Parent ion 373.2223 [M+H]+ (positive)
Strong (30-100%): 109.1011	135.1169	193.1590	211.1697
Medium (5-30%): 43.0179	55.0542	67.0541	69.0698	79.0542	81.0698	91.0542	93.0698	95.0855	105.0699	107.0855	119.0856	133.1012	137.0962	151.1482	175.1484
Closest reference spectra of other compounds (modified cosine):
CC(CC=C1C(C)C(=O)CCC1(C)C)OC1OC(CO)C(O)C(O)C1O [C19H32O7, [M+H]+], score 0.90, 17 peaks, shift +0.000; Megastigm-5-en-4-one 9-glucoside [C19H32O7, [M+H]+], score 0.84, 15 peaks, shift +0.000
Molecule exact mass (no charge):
372.2148
What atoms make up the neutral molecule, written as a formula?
C19H32O7
Fragment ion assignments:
211.1697 C13H23O2+, 193.1590 C13H21O+, 175.1484 C13H19+, 135.1169 C10H15+, 119.0856 C9H11+, 109.1011 C8H13+, 107.0855 C8H11+, 67.0541 C5H7+
Proposed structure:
CC1=CC(=O)CC(C)(C)C1CCC(C)OC1OC(CO)C(O)C(O)C1O
Name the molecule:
3,5,5-Trimethyl-4-[3-(beta-D-glucopyranosyloxy)butyl]-2-cyclohexene-1-one
Found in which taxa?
Epimedium sagittatum, Epimedium grandiflorum
Instrument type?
Orbitrap ID-X, MSn scans merged into one pseudo-MS2
Which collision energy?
merged NCE 15/20/40/60
